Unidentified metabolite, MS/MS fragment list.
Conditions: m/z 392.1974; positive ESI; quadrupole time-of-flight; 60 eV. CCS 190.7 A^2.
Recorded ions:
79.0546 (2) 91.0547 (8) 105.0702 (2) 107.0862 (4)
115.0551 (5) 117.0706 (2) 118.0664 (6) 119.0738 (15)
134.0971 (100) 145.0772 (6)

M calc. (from [M+H]+): 392.1974 - 1.0073 = 391.1901 Da
Accurate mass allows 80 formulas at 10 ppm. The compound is C23H25N3O3 (+1.4 ppm, 13 rings plus double bonds).
Main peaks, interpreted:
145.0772 C9H9N2+, loss of C14H17NO3
134.0971 C9H12N+, loss of C14H14N2O3
119.0738 C8H9N+, loss of C15H17N2O3
118.0664 C8H8N+, loss of C15H18N2O3
115.0551 C9H7+, loss of C14H19N3O3
107.0862 C8H11+, loss of C15H15N3O3
91.0547 C7H7+, loss of C16H19N3O3; benzyl/tropylium
Fragment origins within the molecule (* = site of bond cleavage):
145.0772 *c1cnn(-c2ccccc2)c1
134.0971 *Cc1cc(N*)c(C)cc1C
119.0738 *Nc1cc(*)c(C)cc1C
118.0664 *Nc1cc(*)c(C)cc1C
It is (2S,3S)-N-[5-(hydroxymethyl)-2,4-dimethylphenyl]-2-(1-phenyl-1H-pyrazol-4-yl)oxolane-3-carboxamide, C23H25N3O3; SMILES string c1(NC(=O)C2CCOC2c2cnn(-c3ccccc3)c2)cc(CO)c(C)cc1C.
